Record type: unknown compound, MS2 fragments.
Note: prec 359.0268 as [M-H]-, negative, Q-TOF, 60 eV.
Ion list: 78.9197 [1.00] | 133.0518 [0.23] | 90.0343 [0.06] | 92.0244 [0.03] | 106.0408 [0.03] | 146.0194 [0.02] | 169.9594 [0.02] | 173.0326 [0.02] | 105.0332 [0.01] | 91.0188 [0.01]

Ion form [M-H]-; neutral M computed as 359.0268 + 1.0073 = 360.0341.
Allowing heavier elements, C14H13BrN6O fits at +1.8 ppm (RDBE 11).
Assign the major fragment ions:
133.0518 C6H5N4-, loss of C8H7BrN2O
90.0343 C6H4N-, loss of C8H8BrN5O
78.9197 Br-, loss of C14H12N6O; bromide
For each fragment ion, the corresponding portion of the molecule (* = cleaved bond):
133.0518 *c1ncnc2c1cnn2C
90.0343 *Nc1ccccc1*
All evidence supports C14H13BrN6O with the connectivity c1(Br)ccccc1NC(=O)CNc1ncnc2c1cnn2C.
